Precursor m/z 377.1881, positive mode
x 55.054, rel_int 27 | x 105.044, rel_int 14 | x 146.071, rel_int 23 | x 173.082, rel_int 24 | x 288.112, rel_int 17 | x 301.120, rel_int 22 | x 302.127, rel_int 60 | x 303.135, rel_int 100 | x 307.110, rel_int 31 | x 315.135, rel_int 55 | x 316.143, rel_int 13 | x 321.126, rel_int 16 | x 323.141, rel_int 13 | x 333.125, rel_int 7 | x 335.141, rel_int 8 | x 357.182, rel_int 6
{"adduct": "[M+H]+", "neutral_mass": "376.1812", "candidate_formulas": "C21H21FN6 (-0.9 ppm), C10H26F2N8O3S (-2.2 ppm), C16H30ClN4O2P (+3.5 ppm), C11H30FN6O3PS (-3.6 ppm), C10H24ClF3N10 (-4.7 ppm); 41 CHNOPSFCl formulas within 5 ppm", "formula": "C21H21FN6", "fragments": "315.135 C18H15N6+, 307.110 C16H12FN6+, 303.135 C17H15N6+, 302.127 C17H14N6+, 301.120 C17H13N6+, 173.082 C9H9N4+, 146.071 C8H8N3+, 55.054 C4H7+", "groups": "aniline nitrogen; benzene ring; pyridine; imidazole; aryl fluoride", "smiles": "Cc1c(F)c(Nc2ccc(-c3cn(C)cn3)cn2)cc2c1ncn2CC1CC1", "instrument": "Orbitrap ID-X", "collision_energy": "NCE 60%"}
